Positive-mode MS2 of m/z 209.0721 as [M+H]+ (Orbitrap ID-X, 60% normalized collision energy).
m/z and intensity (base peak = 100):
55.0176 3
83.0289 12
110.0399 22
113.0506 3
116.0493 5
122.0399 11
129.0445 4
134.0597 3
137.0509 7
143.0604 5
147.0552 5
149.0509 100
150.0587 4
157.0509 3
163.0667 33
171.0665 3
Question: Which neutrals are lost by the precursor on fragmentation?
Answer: CH2O2 (formic acid (or H2O + CO)) to 163.0667; C2H4O2 (acetic acid) to 149.0509
Question: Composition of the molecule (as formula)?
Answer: C10H9FN2O2
Question: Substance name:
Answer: 3-(4-fluoro-1H-1,3-benzodiazol-2-yl)propanoic acid
Question: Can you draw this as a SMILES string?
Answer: O=C(O)CCc1nc2c(F)cccc2[nH]1
